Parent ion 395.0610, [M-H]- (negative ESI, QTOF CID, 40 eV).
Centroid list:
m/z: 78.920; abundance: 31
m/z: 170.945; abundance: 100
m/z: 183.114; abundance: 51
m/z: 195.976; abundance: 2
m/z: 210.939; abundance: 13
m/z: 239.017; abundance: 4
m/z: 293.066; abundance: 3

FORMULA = C17H21BrN2O4
FRAGMENTS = 239.017 C10H12BrN2-, 210.939 C8H4BrO2-, 183.114 C9H15N2O2-, 170.945 C6H4BrO-, 78.920 Br-
DIAGNOSTIC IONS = 78.920 = bromide
SMILES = O=C(O)C(C1CC1)N1CCN(C(=O)COc2ccc(Br)cc2)CC1
